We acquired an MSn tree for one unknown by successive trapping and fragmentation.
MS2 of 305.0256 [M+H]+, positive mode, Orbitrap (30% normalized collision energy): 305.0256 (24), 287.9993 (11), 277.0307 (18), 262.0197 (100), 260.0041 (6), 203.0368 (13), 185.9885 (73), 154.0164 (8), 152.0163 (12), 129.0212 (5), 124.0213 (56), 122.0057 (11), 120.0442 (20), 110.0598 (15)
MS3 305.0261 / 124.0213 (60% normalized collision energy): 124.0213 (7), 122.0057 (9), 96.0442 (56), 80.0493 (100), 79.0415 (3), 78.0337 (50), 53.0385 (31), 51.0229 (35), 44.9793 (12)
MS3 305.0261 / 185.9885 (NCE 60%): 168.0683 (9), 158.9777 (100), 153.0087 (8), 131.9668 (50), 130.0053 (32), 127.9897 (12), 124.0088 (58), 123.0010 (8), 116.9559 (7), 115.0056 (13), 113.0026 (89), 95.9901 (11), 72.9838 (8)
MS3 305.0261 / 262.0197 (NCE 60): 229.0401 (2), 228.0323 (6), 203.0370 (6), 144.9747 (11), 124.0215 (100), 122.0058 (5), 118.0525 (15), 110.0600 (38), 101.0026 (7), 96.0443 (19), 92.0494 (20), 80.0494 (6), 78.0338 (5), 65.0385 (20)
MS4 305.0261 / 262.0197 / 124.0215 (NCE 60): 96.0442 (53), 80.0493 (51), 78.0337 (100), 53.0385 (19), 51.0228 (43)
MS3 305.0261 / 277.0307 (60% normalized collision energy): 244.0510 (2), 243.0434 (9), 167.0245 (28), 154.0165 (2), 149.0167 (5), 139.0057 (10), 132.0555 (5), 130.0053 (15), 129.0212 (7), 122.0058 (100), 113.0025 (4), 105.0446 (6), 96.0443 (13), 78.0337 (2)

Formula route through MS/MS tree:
C13H10ClN4OS+, minus C7H4ClN3O gives C6H6NS+
C13H10ClN4OS+, minus C7H5NO gives C6H5ClN3S+
C13H10ClN4OS+, minus CHNO gives C12H9ClN3S+, minus C6H3ClN2 gives C6H6NS+
C13H10ClN4OS+, minus CO gives C12H10ClN4S+
FORMULA: C13H9ClN4OS
SMILES: O=c1nc(SCc2ccccn2)nc2ccc(Cl)cn12
